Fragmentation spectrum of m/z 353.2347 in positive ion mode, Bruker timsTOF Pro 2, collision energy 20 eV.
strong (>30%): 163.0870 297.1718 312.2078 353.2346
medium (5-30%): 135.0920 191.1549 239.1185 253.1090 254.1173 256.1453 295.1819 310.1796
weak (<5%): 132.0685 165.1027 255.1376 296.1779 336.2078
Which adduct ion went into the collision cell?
[M+H]+
Which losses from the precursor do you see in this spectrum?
C4H8 (butene) to 297.1718
Write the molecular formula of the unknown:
C21H28N4O
Substructures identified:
amide, aniline nitrogen, benzene ring, pyrimidine
Suggested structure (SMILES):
c1nc(C)nc(C(C)C)c1C(=O)N1CCN(C(C)(C)C)c2ccccc21
Known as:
1-tert-butyl-4-[2-methyl-4-(propan-2-yl)pyrimidine-5-carbonyl]-1,2,3,4-tetrahydroquinoxaline
